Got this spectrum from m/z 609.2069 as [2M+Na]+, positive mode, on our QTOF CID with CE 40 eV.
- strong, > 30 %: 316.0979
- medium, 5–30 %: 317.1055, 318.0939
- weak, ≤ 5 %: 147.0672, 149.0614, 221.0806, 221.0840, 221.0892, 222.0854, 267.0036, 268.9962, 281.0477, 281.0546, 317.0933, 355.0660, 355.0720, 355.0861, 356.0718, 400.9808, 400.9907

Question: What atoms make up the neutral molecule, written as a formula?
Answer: C15H19NO3S
Question: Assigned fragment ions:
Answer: 316.0979 C15H19NNaO3S+
Question: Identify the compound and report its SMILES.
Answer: O1CCOc2cccc(CSC(C)C(=O)NC3CC3)c21
